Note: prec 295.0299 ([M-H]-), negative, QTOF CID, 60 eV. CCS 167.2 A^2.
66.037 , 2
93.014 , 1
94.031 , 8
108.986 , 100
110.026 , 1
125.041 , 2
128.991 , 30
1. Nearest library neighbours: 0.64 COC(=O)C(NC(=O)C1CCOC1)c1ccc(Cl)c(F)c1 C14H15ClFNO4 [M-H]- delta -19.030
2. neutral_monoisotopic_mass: 296.0364
3. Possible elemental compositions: C8H7F3N4O5 (+1.1 ppm), C10H13FO7S (+1.9 ppm), C13H10ClFN2O3 (+2.6 ppm), C11H6F2N4O4 (+4.9 ppm), C8H13ClN4O4S (+8.7 ppm); 69 CHNOPSFCl formulas within 10 ppm
4. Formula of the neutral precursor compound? C13H10ClFN2O3
5. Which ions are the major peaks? 128.991 C6H3ClF-; 108.986 C6H2Cl-
6. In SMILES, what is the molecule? NC(=O)c1ccc(CNC(=O)c2ccc(Cl)c(F)c2)o1
7. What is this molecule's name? 5-{[(4-chloro-3-fluorophenyl)formamido]methyl}furan-2-carboxamide
